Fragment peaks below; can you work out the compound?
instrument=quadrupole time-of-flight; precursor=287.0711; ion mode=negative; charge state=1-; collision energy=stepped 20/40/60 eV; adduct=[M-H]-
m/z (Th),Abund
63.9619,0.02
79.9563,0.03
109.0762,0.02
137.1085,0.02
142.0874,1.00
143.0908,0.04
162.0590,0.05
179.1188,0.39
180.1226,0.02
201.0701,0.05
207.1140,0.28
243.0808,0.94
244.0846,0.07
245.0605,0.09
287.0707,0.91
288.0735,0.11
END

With [M-H]- as the ion type, we get M = 287.0711 + 1.0073 = 288.0784.
Formula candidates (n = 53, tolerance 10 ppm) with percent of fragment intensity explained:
C11H16N2O5S +1.3 ppm, 88%
C9H18F2N2O2S2 +2.1 ppm, 67%
C13H13N4O2P +2.7 ppm, 62%
C12H18ClN2O2P -3.7 ppm, 54%
Looks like C11H16N2O5S is the answer: fragments fit, +1.3 ppm, RDBE 5.
Peak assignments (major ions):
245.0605 C9H13N2O4S-, loss of C2H2O
243.0808 C10H15N2O3S-, loss of carbon dioxide (CO2)
201.0701 C8H13N2O2S-, loss of C3H2O3
162.0590 C6H12NO2S-, loss of C5H3NO3
142.0874 C7H12NO2-, loss of C4H3NO3S
The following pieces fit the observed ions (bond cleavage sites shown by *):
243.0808 *C1CCC(C)N(S(=O)(=O)Cc2ccon2)C1
162.0590 *C1CCC(C)N(S(*)(=O)=O)C1
142.0874 *N1CC(C(=O)O)CCC1C
Formula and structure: C11H16N2O5S; o1ccc(CS(=O)(=O)N2CC(C(=O)O)CCC2C)n1
